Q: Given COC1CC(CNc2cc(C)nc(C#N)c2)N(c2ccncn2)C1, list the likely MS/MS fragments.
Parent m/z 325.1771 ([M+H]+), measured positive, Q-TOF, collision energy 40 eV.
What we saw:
82.0656=2 (C5H8N+) / 120.0566=20 (C6H6N3+) / 134.0725=3 (C7H8N3+) / 151.0749=3 / 160.0878=33 (C9H10N3+) / 172.0878=2 (C10H10N3+) / 192.1144=100 (C10H14N3O+) / 198.1033=6 (C12H12N3+)
Ion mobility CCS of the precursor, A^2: 181.1
